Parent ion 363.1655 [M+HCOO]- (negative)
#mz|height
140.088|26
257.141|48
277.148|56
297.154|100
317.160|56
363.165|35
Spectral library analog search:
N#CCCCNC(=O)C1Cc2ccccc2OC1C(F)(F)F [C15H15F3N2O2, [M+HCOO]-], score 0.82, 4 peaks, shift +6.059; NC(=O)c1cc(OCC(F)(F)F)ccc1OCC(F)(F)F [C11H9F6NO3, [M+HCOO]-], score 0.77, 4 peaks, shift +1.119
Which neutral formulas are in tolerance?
C9H19FN10O2 (-1.1 ppm), C14H21F3N4O (+1.7 ppm), C15H26O7 (-1.7 ppm), C11H22F4N4O2 (-1.9 ppm); 27 CHNOPSFCl formulas within 10 ppm
Neutral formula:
C14H21F3N4O
Write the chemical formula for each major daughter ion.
317.160 C14H20F3N4O-, 297.154 C14H19F2N4O-, 257.141 C14H17N4O-
Write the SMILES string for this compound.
O=C(NCCn1cccn1)NC1CCCCC1CC(F)(F)F
Instrument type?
Bruker timsTOF Pro 2
Collision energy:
20 eV
Collision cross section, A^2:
181.5
